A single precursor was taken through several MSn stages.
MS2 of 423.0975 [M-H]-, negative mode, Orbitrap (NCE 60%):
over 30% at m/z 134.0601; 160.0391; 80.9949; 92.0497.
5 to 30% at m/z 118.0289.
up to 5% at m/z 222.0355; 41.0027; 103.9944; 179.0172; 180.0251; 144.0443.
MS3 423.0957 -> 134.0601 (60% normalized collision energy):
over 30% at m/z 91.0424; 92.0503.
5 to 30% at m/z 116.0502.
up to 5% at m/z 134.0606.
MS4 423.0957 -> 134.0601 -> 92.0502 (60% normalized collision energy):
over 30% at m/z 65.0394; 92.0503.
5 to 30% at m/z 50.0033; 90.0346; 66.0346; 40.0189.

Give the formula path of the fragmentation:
C20H15F4N2O4- -(C12H7F4NO3)-> C8H8NO- -(C2H2O)-> C6H6N-
What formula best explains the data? C20H16F4N2O4
SMILES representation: FC(F)(C(=O)Nc1ccc(C(C)=O)cc1)C(F)(F)C(=O)Nc1ccc(C(C)=O)cc1
